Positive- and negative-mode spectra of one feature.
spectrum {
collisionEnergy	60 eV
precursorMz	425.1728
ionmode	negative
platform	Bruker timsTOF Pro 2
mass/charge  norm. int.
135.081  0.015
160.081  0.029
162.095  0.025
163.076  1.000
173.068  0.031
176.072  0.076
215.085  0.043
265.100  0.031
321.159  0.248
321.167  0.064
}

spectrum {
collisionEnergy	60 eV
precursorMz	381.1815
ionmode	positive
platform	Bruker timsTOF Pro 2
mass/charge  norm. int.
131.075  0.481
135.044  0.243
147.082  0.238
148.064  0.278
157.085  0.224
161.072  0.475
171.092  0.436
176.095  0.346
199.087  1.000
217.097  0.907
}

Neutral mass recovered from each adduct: 380.1746 from 425.1728 as [M+HCOO]-, 380.1742 from 381.1815 as [M+H]+.
FORMULA: C22H24N2O4
FRAGMENTS: from the [M+H]+ precursor, 217.097 C12H13N2O2+, 199.087 C12H11N2O+, 171.092 C11H11N2+, 161.072 C9H9N2O+, 131.075 C9H9N+
SMILES: CC1(C)Cc2cccc(OCC(=O)Nc3ccc4c(c3)CCCC(=O)N4)c2O1
NAME: 2-[(2,2-dimethyl-2,3-dihydro-1-benzofuran-7-yl)oxy]-N-(2-oxo-2,3,4,5-tetrahydro-1H-1-benzazepin-7-yl)acetamide
